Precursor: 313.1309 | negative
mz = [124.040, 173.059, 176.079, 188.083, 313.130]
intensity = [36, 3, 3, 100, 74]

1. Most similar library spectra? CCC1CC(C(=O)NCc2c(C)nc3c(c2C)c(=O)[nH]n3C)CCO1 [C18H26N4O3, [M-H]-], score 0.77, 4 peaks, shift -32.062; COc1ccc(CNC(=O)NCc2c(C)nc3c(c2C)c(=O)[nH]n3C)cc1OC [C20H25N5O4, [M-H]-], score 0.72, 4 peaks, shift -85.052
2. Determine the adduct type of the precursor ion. [M-H]-
3. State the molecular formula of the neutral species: C16H18N4O3
4. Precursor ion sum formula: C16H17N4O3-
5. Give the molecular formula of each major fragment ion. 188.083 C10H10N3O-; 124.040 C6H6NO2-
6. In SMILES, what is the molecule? Cc1nc2c(c(C)c1CNC(=O)Cc1ccco1)c(=O)[nH]n2C
7. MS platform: Bruker timsTOF Pro 2
8. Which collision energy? 20 eV
9. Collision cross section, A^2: 180.7
